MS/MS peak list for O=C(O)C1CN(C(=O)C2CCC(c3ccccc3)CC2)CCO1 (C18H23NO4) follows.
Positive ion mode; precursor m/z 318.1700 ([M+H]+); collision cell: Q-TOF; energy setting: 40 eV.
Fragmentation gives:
[79.0546 [0.02] (C6H7+), 81.0704 [0.10] (C6H9+), 86.0606 [0.07] (C4H8NO+), 91.0546 [1.00] (C7H7+), 117.0706 [0.12] (C9H9+), 132.0656 [0.05] (C5H10NO3+), 159.1173 [0.06] (C12H15+)]
